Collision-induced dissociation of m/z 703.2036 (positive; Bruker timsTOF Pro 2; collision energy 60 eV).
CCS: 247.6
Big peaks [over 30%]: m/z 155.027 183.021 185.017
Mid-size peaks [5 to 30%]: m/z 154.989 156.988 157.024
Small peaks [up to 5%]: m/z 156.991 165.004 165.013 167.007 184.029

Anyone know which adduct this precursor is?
[2M+H]+
Proposed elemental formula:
C16H18ClN3O4
Annotate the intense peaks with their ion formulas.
183.021 C9H8ClO2+, 155.027 C8H8ClO+, 154.989 C7H4ClO2+
State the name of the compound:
(3R,5R)-1-(4-chloro-2-ethoxybenzoyl)-5-(3-methyl-1,2,4-oxadiazol-5-yl)pyrrolidin-3-ol
Candidate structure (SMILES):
CCOc1cc(Cl)ccc1C(=O)N1CC(O)CC1c1nc(C)no1
